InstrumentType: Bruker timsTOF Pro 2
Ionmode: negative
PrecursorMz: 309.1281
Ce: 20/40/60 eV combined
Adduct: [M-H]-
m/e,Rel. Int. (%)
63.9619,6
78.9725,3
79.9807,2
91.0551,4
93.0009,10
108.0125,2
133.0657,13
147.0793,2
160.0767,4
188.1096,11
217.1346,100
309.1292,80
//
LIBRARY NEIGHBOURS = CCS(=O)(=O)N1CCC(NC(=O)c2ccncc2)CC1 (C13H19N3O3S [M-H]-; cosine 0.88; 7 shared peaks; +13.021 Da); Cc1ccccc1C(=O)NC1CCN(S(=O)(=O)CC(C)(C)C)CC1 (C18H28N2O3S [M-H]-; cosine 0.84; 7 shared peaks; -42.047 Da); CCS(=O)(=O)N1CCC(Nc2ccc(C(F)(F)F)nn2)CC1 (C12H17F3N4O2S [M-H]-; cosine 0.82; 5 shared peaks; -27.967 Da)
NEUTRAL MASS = 310.1351
FORMULA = C15H22N2O3S
PRECURSOR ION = C15H21N2O3S-
FRAGMENTS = 217.1346 C13H17N2O-; 188.1096 C12H14NO-; 160.0767 C10H10NO-; 133.0657 C9H9O-; 93.0009 C2H5O2S-; 91.0551 C7H7-; 78.9725 HNO2S-; 63.9619 O2S-
SMILES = CCS(=O)(=O)N1CCC(NC(=O)c2cccc(C)c2)CC1
NAME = N-[1-(ethanesulfonyl)piperidin-4-yl]-3-methylbenzamide
